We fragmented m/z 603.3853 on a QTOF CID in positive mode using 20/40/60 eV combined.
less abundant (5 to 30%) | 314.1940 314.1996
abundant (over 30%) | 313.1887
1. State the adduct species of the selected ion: [2M+Na]+
2. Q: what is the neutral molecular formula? C17H26N2O2
3. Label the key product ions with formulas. 313.1887 C17H26N2NaO2+
